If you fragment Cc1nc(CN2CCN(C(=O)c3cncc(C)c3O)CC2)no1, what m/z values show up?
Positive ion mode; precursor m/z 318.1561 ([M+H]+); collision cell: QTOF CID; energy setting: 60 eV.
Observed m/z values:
70.0659 18 (C4H8N+)
78.0347 2 (C5H4N+)
80.0502 24 (C5H6N+)
83.0610 3 (C4H7N2+)
84.0452 2 (C4H6NO+)
84.0689 9 (C4H8N2+)
92.0501 40 (C6H6N+)
99.0923 41 (C5H11N2+)
108.0449 41 (C6H6NO+)
135.0558 68 (C7H7N2O+)
136.0398 100 (C7H6NO2+)
179.0824 5 (C9H11N2O2+)
Collision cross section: 174.5
